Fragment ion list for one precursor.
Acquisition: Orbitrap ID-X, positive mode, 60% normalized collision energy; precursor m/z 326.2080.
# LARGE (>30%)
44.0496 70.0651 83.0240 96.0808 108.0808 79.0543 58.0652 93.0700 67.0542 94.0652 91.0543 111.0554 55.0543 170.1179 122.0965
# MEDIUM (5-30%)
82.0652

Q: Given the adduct [M+H]+, what is the neutral mass? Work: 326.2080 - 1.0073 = 325.2007 Da.
Within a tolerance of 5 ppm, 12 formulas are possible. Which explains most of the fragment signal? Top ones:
C9H27N9O2S -0.4 ppm, 54%
C16H27N3O4 +1.7 ppm, 100%
C17H23N7 -2.4 ppm, 83%
C19H26F3N -3.1 ppm, 83%
C10H28N7O3P +4.9 ppm, 54%
Assigning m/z 83.0240 as C3H3N2O+ works for C16H27N3O4; the same peak has no subformula in C17H23N7.
Best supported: C16H27N3O4, mass error +1.7 ppm, RDBE 5.
Identify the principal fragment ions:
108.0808 C7H10N+, loss of C9H18N2O4
96.0808 C6H10N+, loss of C10H18N2O4
83.0240 C3H3N2O+, loss of C13H25NO3
70.0651 C4H8N+, loss of C12H20N2O4
44.0496 C2H6N+, loss of C14H22N2O4
Likely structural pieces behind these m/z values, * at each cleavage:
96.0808 *CN1CCC(*)CC1
83.0240 *c1nc(C)no1
In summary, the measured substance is Cc1noc(C2CCCOC2C2CCN(CC(O)CO)CC2)n1, of composition C16H27N3O4.
